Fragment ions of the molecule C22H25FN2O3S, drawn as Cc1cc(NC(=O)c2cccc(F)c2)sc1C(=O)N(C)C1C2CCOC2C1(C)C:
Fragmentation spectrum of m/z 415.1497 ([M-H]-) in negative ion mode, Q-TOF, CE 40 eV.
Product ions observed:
221.0754 / 4%
232.0234 / 7%
233.0314 / 25%
247.0468 / 21%
261.0260 / 7%
286.0707 / 3%
292.1246 / 4%
329.0761 / 10%
343.0923 / 31%
345.1075 / 11%
415.1496 / 100%
CCS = 206.8
